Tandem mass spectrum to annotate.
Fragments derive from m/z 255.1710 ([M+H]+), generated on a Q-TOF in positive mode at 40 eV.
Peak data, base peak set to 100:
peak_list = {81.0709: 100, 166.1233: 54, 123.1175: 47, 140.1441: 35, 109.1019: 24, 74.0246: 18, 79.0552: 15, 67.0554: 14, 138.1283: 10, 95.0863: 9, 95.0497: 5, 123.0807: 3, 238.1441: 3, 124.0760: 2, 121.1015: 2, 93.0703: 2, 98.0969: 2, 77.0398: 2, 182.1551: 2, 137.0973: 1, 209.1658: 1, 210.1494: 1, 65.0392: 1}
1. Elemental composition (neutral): C13H22N2O3
2. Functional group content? carboxylic acid, amide, primary amine, pyrrolidine
3. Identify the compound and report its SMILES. CC1CC2(CCCC2)CN1C(=O)CC(N)C(=O)O
4. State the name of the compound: (2S)-2-amino-4-{3-methyl-2-azaspiro[4.4]nonan-2-yl}-4-oxobutanoic acid
